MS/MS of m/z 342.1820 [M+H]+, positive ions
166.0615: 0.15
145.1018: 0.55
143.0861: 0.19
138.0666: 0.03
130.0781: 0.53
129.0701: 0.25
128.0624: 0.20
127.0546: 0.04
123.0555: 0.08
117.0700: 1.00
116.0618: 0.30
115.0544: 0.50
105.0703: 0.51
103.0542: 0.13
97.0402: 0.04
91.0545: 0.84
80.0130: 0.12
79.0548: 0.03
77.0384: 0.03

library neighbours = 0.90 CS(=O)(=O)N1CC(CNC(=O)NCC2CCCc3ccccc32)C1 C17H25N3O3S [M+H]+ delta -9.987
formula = C19H23N3O3
precursor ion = C19H24N3O3+
fragments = 145.1018 C11H13+, 130.0781 C10H10+, 117.0700 C9H9+, 105.0703 C8H9+, 91.0545 C7H7+
diagnostic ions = 91.0545 = benzyl/tropylium
smiles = C(COC)n1nc(C(=O)NC2CCCCc3ccccc32)ccc1=O
instrument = Bruker timsTOF Pro 2
collision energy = 60 eV
ccs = 189.5
